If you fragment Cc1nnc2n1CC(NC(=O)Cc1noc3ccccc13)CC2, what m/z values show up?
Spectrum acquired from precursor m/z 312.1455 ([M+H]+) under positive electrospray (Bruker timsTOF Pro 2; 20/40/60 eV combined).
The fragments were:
77.039,3
78.035,3
95.061,3
96.056,2
97.064,15
110.072,10
132.045,6
134.072,8
136.088,39
151.098,5
153.114,11
154.098,3
160.040,5
179.093,59
312.146,100
CCS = 170.9
